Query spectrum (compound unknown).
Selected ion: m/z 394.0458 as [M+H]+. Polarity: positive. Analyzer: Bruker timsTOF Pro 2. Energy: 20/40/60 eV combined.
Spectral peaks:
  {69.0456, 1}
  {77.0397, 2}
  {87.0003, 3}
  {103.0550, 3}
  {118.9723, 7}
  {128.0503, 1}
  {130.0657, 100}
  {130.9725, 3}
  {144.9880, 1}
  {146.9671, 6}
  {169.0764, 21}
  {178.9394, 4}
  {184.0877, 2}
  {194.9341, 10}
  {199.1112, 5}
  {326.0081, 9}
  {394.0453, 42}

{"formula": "C17H16ClN3O2S2", "smiles": "Cc1cc(S(=O)(=O)N2CC(n3ccnc3)Cc3ccccc32)sc1Cl"}
